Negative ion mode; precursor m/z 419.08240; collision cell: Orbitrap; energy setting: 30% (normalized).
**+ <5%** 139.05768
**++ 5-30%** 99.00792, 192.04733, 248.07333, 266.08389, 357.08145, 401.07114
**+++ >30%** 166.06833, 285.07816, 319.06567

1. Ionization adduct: [M-H]-
2. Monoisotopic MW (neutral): 420.0911
3. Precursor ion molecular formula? C20H20ClN2O4S-
4. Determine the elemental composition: C20H21ClN2O4S
5. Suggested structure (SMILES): CC1CCc2c(sc(NC(=O)CCC(=O)O)c2C(=O)Nc2ccc(Cl)cc2)C1
